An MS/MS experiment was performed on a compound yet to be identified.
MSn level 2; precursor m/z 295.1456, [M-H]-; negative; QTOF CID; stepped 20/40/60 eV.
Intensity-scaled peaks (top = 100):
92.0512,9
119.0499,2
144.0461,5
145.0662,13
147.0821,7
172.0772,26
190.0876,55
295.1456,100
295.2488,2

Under [M-H]-, neutral M equals 295.1456 + 1.0073 = 296.1529 Da.
Of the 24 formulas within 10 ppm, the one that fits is C18H20N2O2 (+1.3 ppm, RDBE 10).
Here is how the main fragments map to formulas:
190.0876 C11H12NO2-, loss of C7H7N
172.0772 C11H10NO-, loss of C7H9NO
147.0821 C10H11O-, loss of C8H8N2O
145.0662 C10H9O-, loss of C8H10N2O
144.0461 C9H6NO-, loss of C9H13NO
92.0512 C6H6N-, loss of C12H13NO2
The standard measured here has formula C18H20N2O2 and structure O=C(NCCc1cccnc1)c1ccc2c(c1O)CCCC2.
